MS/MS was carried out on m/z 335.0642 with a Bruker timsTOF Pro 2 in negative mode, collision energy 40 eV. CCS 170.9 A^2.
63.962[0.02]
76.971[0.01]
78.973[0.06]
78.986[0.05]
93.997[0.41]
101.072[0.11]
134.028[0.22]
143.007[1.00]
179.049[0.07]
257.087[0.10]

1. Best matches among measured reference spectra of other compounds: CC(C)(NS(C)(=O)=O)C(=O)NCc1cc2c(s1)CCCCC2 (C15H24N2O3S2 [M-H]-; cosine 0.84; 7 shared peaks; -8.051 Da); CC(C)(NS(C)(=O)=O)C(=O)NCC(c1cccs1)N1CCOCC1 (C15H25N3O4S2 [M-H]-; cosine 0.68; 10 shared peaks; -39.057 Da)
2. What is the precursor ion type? [M-H]-
3. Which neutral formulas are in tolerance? C13H18ClFN2O3S (+1.2 ppm), C14H11ClF2N6 (+3.9 ppm), C12H23Cl2FO3S (-4.2 ppm); 110 CHNOPSFCl formulas within 10 ppm
4. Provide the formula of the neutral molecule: C13H18ClFN2O3S
5. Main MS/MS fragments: 257.087 C12H15ClFN2O-, 143.007 C7H5ClF-, 134.028 C4H8NO2S-, 101.072 C4H9N2O-, 93.997 CH4NO2S-
6. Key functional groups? amide, sulfonamide, benzene ring, aryl fluoride, aryl chloride
7. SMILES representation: CC(C)(NS(C)(=O)=O)C(=O)NCCc1ccc(F)cc1Cl
